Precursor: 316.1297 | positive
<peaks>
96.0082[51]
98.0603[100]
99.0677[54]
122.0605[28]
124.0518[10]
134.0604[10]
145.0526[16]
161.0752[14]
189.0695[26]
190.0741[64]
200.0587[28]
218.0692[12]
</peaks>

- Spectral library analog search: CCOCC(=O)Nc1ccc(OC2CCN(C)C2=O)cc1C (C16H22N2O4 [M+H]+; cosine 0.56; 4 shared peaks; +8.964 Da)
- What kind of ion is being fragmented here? [M+H]+
- Which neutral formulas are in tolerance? C16H17N3O4 (+1.6 ppm), C14H22NO5P (-3.6 ppm), C10H22ClN3O6 (+8.6 ppm), C9H22N3O7P (+9.2 ppm); 43 CHNOPSFCl formulas within 10 ppm
- Based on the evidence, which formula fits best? C16H17N3O4
- Peak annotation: 190.0741 C10H10N2O2+; 99.0677 C5H9NO+; 98.0603 C5H8NO+
- What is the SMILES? Cc1cc(OC2CCN(C)C2=O)ccc1NC(=O)c1cocn1
- Which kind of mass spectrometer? Bruker timsTOF Pro 2
- Which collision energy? 40 eV
- CCS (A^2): 167.4
